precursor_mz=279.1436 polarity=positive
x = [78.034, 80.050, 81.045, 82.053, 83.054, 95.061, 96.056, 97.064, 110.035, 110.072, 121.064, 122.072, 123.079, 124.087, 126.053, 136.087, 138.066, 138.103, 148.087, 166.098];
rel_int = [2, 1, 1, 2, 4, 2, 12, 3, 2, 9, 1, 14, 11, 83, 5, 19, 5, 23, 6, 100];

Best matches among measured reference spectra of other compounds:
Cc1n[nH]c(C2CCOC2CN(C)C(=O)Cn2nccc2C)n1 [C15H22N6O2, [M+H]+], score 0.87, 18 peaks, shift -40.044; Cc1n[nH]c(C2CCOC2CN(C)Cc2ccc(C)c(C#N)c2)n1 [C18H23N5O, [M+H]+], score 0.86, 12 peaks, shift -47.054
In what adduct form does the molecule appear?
[M+H]+
Give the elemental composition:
C11H17F3N4O
Main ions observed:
166.098 C8H12N3O+, 148.087 C8H10N3+, 138.103 C7H12N3+, 138.066 C6H8N3O+, 136.087 C7H10N3+, 124.087 C6H10N3+, 122.072 C6H8N3+, 110.072 C5H8N3+
Substructures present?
tertiary amine; trifluoromethyl
Structure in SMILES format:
C(N(C)CC1OCCC1c1nc(C)n[nH]1)C(F)(F)F
What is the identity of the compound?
methyl({[(2S,3S)-3-(3-methyl-1H-1,2,4-triazol-5-yl)oxolan-2-yl]methyl})(2,2,2-trifluoroethyl)amine
Instrument:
Bruker timsTOF Pro 2
Collision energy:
40 eV
CCS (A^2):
153.1
